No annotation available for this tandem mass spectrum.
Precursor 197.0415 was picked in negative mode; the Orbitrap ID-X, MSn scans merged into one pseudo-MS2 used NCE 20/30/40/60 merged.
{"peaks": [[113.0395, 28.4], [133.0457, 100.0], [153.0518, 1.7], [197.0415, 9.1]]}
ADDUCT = [M-H]-
FRAGMENTS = 133.0457 C9H6F-, 113.0395 C9H5-
FORMULA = C10H8F2O2
RDBE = 6
GROUPS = carboxylic acid, benzene ring, aryl fluoride
SMILES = O=C(O)C1CC1c1cccc(F)c1F
